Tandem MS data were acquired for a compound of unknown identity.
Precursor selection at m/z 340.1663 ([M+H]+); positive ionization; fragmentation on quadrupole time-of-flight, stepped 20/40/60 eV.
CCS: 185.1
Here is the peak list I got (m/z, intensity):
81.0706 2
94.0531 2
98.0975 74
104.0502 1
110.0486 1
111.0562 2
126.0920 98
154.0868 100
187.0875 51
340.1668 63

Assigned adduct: [M+H]+. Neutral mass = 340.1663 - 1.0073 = 339.1590 Da.
10 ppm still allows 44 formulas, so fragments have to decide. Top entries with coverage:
C12H21N9OS +0.1 ppm, 100%
C16H22FN3O4 -1.2 ppm, 100%
C19H21N3O3 +2.2 ppm, 100%
C9H19F2N9O3 +3.3 ppm, 100%
Fragment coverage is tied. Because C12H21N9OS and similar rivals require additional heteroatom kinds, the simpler C19H21N3O3 is chosen (+2.2 ppm; RDBE 11).
Top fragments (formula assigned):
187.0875 C11H11N2O+, loss of C8H11NO2
154.0868 C8H12NO2+, loss of C11H10N2O
126.0920 C7H12NO+, loss of C12H10N2O2
98.0975 C6H12N+, loss of C13H10N2O3
Taken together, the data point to O=C(CN1CCCCCC1=O)Nc1cnccc1Oc1ccccc1 (C19H21N3O3).
